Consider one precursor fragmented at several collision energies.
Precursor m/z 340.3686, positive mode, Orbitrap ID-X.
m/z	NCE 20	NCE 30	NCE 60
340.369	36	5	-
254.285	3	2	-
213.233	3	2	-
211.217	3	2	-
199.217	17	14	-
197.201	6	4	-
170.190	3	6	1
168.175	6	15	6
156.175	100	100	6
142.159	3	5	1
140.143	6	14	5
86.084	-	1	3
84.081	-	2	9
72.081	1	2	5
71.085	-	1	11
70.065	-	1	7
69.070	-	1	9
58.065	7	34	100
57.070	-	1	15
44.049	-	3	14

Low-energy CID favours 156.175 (C10H22N+), whereas high-energy CID favours 58.065 (C3H8N+).
What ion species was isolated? [M+H]+. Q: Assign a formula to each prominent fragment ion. 199.217 C12H27N2+; 168.175 C11H22N+; 156.175 C10H22N+; 140.143 C9H18N+; 71.085 C5H11+; 58.065 C3H8N+; 57.070 C4H9+; 44.049 C2H6N+. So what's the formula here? C21H45N3. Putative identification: hexetidine. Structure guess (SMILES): CCCCC(CC)CN1CN(CC(CC)CCCC)CC(C)(N)C1.
